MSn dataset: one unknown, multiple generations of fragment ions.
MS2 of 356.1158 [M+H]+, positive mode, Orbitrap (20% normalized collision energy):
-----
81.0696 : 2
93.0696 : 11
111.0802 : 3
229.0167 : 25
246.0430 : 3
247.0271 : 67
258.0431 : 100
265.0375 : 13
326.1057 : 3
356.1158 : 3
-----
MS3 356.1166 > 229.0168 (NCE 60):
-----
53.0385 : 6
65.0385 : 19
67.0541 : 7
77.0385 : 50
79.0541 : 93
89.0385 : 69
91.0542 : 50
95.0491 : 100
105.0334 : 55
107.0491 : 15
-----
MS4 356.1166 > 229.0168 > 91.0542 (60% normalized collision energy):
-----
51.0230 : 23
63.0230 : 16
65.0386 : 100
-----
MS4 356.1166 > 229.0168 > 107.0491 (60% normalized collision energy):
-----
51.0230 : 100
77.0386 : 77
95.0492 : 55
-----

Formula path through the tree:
C16H22NO6S+ -(C7H13NO)-> C9H9O5S+ -(C2H2O5S)-> C7H7+
C16H22NO6S+ -(C7H13NO)-> C9H9O5S+ -(C2H2O4S)-> C7H7O+
- Chemical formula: C16H21NO6S
- Give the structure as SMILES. C1COC12CCN(S(=O)(=O)c1cc(CC(=O)O)ccc1OC)CC2
- Assigned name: 2-(4-methoxy-3-{1-oxa-7-azaspiro[3.5]nonane-7-sulfonyl}phenyl)acetic acid
